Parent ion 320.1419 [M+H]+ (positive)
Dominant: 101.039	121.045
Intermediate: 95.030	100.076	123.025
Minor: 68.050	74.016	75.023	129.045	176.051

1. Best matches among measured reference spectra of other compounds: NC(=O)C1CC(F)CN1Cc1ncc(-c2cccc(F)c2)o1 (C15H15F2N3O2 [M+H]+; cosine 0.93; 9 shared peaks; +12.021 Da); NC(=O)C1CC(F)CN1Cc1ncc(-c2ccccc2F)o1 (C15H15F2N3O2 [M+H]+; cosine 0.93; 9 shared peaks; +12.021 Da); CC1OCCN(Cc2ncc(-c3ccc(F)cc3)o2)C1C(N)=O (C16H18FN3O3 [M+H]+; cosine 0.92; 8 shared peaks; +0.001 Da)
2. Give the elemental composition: C16H18FN3O3
3. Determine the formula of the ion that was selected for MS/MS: C16H19FN3O3+
4. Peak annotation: 100.076 C5H10NO+; 95.030 C6H4F+; 75.023 C6H3+
5. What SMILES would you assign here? COC1CC(C(N)=O)N(Cc2ncc(-c3cccc(F)c3)o2)C1
6. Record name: (2S,4S)-1-{[5-(3-fluorophenyl)-1,3-oxazol-2-yl]methyl}-4-methoxypyrrolidine-2-carboxamide
7. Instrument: Bruker timsTOF Pro 2
8. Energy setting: 60 eV
